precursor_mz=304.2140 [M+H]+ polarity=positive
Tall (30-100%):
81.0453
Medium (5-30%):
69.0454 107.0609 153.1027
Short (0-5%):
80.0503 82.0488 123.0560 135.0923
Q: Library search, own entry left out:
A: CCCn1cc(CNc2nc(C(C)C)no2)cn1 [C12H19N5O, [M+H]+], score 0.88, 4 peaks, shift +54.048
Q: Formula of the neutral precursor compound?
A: C16H25N5O
Q: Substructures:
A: secondary amine, imidazole, pyrazole
Q: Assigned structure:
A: CC(C)n1cncc1CNCC1CCCOC1c1cn[nH]c1
Q: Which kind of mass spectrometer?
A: Bruker timsTOF Pro 2
Q: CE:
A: 60 eV
Q: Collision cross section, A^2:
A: 172.5
